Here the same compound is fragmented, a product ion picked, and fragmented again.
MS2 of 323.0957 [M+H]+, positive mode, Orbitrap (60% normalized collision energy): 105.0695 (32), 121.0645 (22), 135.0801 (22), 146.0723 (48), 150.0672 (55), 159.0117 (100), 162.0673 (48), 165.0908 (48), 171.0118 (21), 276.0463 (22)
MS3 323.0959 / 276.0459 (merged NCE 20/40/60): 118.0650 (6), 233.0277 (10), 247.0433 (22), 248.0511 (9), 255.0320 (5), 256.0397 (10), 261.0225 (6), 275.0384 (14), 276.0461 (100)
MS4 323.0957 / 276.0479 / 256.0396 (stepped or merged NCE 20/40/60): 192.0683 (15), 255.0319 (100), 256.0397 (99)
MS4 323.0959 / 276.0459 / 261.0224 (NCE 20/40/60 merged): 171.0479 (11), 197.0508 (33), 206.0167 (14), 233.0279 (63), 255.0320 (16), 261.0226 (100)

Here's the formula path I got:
C16H17ClFN2O2+, minus C2H7O gives C14H10ClFN2O+, minus FH gives C14H9ClN2O+
C16H17ClFN2O2+, minus C2H7O gives C14H10ClFN2O+, minus CH3 gives C13H7ClFN2O+
1. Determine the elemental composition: C16H16ClFN2O2
2. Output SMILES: COc1cc2c(cc1OC)CN(c1ncc(Cl)cc1F)CC2
3. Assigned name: 2-(5-chloro-3-fluoropyridin-2-yl)-6,7-dimethoxy-1,2,3,4-tetrahydroisoquinoline
